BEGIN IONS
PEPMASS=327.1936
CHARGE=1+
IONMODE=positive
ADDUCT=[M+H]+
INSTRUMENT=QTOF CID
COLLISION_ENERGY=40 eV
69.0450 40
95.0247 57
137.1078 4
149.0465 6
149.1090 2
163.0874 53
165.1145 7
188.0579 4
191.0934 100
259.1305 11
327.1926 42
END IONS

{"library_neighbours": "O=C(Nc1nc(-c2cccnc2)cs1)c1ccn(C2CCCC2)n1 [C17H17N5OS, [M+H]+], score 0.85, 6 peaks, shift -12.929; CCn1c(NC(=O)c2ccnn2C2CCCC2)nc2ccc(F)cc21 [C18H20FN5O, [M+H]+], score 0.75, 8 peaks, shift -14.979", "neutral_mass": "326.1855", "formula": "C17H22N6O", "precursor_ion": "C17H23N6O+", "smiles": "O=C(Nc1cncnc1N1CCCC1)c1ccn(C2CCCC2)n1"}
